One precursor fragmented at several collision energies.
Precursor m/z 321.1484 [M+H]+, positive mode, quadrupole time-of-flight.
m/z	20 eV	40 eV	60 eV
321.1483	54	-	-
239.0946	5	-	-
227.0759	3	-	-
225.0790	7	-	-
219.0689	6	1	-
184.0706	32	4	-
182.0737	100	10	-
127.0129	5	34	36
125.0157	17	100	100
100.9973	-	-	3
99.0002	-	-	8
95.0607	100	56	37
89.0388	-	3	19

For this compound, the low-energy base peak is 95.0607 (C5H7N2+) and the high-energy base peak is 125.0157 (C7H6Cl+).
Question: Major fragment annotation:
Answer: 182.0737 C10H13ClN+; 125.0157 C7H6Cl+; 95.0607 C5H7N2+; 89.0388 C7H5+
Question: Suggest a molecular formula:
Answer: C16H21ClN4O
Question: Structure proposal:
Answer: CCN(CC(=O)NCc1cnn(C)c1)Cc1ccccc1Cl
